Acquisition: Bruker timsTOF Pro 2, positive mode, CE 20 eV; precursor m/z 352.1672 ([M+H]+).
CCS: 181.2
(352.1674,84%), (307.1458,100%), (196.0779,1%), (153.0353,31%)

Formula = C17H22FN3O4
Precursor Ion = C17H23FN3O4+
Neutral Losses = CH3NO (formamide (or NH3 + CO)) to 307.1458
Rdbe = 8
Smiles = COc1ccc(F)cc1C(=O)N1CCN(C2(C(N)=O)CCOC2)CC1
